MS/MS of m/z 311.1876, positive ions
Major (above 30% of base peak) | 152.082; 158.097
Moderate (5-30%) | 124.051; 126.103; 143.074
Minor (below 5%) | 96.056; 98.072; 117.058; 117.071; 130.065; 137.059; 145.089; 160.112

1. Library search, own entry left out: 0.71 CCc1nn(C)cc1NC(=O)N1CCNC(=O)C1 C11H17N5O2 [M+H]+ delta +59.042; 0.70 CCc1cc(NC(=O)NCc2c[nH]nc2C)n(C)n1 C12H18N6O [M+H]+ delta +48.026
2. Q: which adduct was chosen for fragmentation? [M+H]+
3. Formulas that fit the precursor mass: C8H23FN10S (-2.8 ppm), C18H22N4O (+3.1 ppm), C14H28ClFN2O2 (-6.5 ppm); 22 CHNOPSFCl formulas within 10 ppm
4. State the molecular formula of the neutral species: C18H22N4O
5. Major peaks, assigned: 158.097 C11H12N+; 152.082 C7H10N3O+; 124.051 C5H6N3O+
6. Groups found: amide; benzene ring; indole; pyrazole
7. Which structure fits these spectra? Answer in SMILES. c1ccc2c(C(C)C(=O)Nc3cc(CC)nn3C)cn(C)c2c1
8. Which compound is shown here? N-(3-ethyl-1-methyl-1H-pyrazol-5-yl)-2-(1-methyl-1H-indol-3-yl)propanamide
9. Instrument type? Bruker timsTOF Pro 2
10. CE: 40 eV
11. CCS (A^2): 177.8
